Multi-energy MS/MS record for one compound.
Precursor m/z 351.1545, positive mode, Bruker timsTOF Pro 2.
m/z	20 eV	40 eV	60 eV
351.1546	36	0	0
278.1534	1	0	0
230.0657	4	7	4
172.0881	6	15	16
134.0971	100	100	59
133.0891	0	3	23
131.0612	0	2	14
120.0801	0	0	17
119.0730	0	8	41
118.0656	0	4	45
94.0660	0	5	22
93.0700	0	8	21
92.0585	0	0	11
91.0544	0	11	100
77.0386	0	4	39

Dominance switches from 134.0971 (C9H12N+) to 91.0544 (C7H7+) across the collision energy range.
Q: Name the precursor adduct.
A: [M+H]+
Q: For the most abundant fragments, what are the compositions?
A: 134.0971 C9H12N+; 118.0656 C8H8N+; 93.0700 C7H9+; 91.0544 C7H7+; 77.0386 C6H5+
Q: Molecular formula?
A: C16H17F3N6
Q: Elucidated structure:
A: CN(C)c1cccc(CN(C)c2nc(C(F)(F)F)nc3[nH]cnc23)c1
